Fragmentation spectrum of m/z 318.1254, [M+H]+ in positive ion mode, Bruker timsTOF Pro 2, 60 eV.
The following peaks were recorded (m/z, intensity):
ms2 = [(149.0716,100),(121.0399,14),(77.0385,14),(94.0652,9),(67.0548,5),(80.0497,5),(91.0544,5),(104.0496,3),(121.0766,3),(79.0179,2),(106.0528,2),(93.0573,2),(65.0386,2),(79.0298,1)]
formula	C16H16FN3O3
smiles	COC(=O)c1ccc(NC(=O)c2[nH]nc3c2CCCC3)cc1F
